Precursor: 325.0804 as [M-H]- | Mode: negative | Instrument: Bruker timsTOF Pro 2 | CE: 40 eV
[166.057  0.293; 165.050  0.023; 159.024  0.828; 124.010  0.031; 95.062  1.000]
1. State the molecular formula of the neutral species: C13H18N4O2S2
2. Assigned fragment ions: 166.057 C8H10N2S-; 124.010 C5H4N2S-; 95.062 C5H7N2-
3. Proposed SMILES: CCn1cc(S(=O)(=O)Nc2nc3c(s2)CC(C)CC3)cn1
